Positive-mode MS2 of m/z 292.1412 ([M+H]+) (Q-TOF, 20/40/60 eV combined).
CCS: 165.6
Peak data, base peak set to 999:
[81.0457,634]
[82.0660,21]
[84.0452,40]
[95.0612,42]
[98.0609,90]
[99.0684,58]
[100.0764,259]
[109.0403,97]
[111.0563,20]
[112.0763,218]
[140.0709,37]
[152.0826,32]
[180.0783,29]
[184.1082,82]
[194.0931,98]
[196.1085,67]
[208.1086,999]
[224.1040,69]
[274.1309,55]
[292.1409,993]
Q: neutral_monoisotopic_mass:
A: 291.1331
Q: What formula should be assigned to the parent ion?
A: C13H18N5O3+
Q: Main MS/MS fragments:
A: 208.1086 C10H14N3O2+; 100.0764 C5H10NO+; 81.0457 C4H5N2+
Q: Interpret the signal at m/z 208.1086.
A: C10H14N3O2+
Q: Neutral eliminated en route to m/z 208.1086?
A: C3H4N2O
Q: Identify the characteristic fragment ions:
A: 100.0764 = methylene-morpholinium
Q: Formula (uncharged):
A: C13H17N5O3
Q: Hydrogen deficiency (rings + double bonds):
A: 8
Q: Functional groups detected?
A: amide, morpholine, pyrazole
Q: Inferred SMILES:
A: Cc1noc(C2C(C)OCCN2C(=O)Cn2cccn2)n1
Q: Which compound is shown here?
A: 1-[(2R,3S)-2-methyl-3-(3-methyl-1,2,4-oxadiazol-5-yl)morpholin-4-yl]-2-(1H-pyrazol-1-yl)ethan-1-one
